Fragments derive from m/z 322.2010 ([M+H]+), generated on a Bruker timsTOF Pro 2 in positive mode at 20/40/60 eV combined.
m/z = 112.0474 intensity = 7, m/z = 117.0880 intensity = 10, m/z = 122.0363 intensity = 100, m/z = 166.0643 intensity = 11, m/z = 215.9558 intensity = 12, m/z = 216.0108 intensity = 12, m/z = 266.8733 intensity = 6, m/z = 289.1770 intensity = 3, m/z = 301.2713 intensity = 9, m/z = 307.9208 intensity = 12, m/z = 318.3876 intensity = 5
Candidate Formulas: C18H27NO4 (-0.9 ppm), C11H24FN7O3 (+3.9 ppm), C16H26F3NO2 (+6.7 ppm), C14H23N7O2 (+7.5 ppm); 15 CHNOPSFCl formulas within 10 ppm
Formula: C18H27NO4
Precursor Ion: C18H28NO4+
Fragments: 122.0363 C7H6O2+
Smiles: CCCOc1ccc(CN2CCOC3(CCOC3)C2)cc1OC
Name: 9-[(3-methoxy-4-propoxyphenyl)methyl]-2,6-dioxa-9-azaspiro[4.5]decane
